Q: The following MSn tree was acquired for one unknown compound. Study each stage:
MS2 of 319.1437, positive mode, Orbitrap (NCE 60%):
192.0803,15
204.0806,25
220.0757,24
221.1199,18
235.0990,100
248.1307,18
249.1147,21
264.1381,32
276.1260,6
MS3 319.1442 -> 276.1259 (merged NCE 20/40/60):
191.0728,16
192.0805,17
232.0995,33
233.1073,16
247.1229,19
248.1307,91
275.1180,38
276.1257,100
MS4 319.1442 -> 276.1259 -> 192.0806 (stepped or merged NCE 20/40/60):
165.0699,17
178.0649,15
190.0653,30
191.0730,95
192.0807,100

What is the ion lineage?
C20H19N2O2+ -(C2H3O)-> C18H16N2O+ -(C4H6NO)-> C14H10N+
1. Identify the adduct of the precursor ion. [M+H]+
2. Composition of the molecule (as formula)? C20H18N2O2
3. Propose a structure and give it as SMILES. COc1cccc(-c2cc(C(=O)NC3CC3)c3ccccc3n2)c1
